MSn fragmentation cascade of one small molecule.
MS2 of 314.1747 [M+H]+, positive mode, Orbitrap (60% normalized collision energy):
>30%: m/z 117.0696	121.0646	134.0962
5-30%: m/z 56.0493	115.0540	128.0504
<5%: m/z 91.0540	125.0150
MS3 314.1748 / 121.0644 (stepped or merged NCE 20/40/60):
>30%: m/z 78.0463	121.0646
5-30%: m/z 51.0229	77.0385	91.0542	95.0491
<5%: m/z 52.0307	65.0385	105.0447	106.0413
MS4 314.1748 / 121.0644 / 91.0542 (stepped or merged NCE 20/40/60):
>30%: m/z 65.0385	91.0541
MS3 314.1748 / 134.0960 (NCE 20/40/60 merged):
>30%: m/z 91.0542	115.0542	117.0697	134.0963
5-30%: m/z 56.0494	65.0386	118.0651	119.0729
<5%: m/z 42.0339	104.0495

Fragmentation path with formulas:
C19H24NO3+, minus C11H15NO2 gives C8H9O+, minus CH2O gives C7H7+
C19H24NO3+, minus C10H12O3 gives C9H12N+
Formula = C19H23NO3
Smiles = COc1ccc(CCC(=O)NCC(C)(O)c2ccccc2)cc1
